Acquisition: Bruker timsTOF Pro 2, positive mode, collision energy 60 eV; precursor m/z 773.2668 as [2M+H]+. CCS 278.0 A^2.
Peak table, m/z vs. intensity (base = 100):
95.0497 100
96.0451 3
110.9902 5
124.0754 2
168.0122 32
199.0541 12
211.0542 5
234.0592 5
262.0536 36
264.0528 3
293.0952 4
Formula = C20H22N2O4S
Fragments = 293.0952 C14H17N2O3S+, 262.0536 C13H12NO3S+, 234.0592 C12H12NO2S+, 168.0122 C7H6NO2S+, 110.9902 C5H3OS+, 95.0497 C6H7O+
Smiles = c1cc(C(=O)N(C)Cc2ccc(C)o2)sc1C(=O)N(C)Cc1ccc(C)o1
Name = N2,N5-dimethyl-N2,N5-bis[(5-methylfuran-2-yl)methyl]thiophene-2,5-dicarboxamide
